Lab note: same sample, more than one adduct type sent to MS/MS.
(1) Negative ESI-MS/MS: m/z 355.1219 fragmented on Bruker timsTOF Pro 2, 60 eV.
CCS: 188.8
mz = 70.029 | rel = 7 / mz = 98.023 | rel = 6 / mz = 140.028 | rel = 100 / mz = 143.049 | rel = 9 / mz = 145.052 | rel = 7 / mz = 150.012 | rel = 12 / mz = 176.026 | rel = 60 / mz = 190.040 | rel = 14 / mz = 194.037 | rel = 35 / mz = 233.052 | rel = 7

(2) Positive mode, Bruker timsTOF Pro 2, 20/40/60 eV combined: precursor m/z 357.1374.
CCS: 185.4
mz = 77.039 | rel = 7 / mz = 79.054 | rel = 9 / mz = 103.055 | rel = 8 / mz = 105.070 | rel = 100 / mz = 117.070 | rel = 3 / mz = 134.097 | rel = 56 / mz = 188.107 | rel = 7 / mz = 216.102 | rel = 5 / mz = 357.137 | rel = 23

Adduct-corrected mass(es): 356.1292 from 355.1219 as [M-H]-, 356.1301 from 357.1374 as [M+H]+.
Suggest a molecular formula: C20H21ClN2O2. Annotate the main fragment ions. from the [M+H]+ precursor, 188.107 C12H14NO+; 134.097 C9H12N+; 105.070 C8H9+; 103.055 C8H7+; 79.054 C6H7+. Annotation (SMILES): Clc1cccc(NC(=O)C2CC(=O)N(CCc3ccccc3)C2)c1C. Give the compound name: N-(3-chloro-2-methylphenyl)-5-oxo-1-(2-phenylethyl)pyrrolidine-3-carboxamide.
